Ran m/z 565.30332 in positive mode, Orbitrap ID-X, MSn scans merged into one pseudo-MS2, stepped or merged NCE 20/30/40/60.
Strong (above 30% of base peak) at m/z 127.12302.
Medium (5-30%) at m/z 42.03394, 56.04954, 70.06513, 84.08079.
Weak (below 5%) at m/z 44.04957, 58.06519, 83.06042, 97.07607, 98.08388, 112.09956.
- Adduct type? [M+H]+
- Neutral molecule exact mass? 564.2961
- Proposed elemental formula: C32H36N8O2
- Annotated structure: Cc1cccc(Cn2nc(C3CC3)c3c(NC(=O)c4cnc5cc(OCCN6CCN(C)CC6)ccn45)cccc32)n1
